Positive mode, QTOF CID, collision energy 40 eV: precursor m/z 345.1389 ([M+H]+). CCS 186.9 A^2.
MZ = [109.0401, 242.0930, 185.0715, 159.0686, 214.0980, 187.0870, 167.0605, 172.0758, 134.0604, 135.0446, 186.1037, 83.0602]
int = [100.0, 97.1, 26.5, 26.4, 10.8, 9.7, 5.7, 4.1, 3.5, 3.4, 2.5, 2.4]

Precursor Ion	C17H21N4O2S+
Formula	C17H20N4O2S
Rdbe	10
Name	1-methyl-N-[2-methyl-5-(thiomorpholine-4-carbonyl)phenyl]-1H-pyrazole-4-carboxamide
Smiles	Cc1ccc(C(=O)N2CCSCC2)cc1NC(=O)c1cnn(C)c1
